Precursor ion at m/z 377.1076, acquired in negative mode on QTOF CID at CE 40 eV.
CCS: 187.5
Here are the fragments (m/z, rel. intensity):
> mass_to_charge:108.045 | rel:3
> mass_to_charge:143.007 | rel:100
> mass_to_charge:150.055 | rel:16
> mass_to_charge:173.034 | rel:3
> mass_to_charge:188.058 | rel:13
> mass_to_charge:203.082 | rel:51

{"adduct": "[M-H]-", "neutral_mass": "378.1146", "precursor_ion": "C19H19ClFN2O3-", "fragments": "203.082 C11H11N2O2-; 188.058 C10H8N2O2-; 143.007 C7H5ClF-", "formula": "C19H20ClFN2O3", "rdbe": "10", "groups": "amide; benzene ring; pyridine; aryl fluoride; aryl chloride", "smiles": "Cn1cc(C(=O)NC2(Cc3ccc(F)cc3Cl)CCOCC2)ccc1=O"}
